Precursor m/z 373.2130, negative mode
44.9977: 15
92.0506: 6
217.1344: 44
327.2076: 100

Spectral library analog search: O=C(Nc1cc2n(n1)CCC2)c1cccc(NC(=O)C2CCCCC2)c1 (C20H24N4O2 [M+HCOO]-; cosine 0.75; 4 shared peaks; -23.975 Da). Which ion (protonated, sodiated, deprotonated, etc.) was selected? [M+HCOO]-. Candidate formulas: C10H26F2N8O2 (+0.4 ppm), C20H28N2O2 (-0.9 ppm), C13H25FN8O (+3.8 ppm); 11 CHNOPSFCl formulas within 5 ppm. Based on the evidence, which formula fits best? C20H28N2O2. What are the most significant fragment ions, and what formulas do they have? 327.2076 C20H27N2O2-; 217.1344 C13H17N2O-; 92.0506 C6H6N-. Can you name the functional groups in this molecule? amide, benzene ring. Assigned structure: O=C(Nc1ccc(C(=O)N2CCCCCC2)cc1)C1CCCCC1. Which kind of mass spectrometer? Orbitrap ID-X, MSn scans merged into one pseudo-MS2. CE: NCE 15/20/40/60 merged.
